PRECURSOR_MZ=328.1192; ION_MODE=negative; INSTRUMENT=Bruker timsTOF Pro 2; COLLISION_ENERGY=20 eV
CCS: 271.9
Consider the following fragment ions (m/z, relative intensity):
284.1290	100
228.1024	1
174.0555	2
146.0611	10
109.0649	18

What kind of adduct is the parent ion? [M-H]-. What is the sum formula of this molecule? C18H19NO5. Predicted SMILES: CCc1oc(C(=O)NC(C(=O)O)c2ccc3c(c2)CCO3)cc1C.
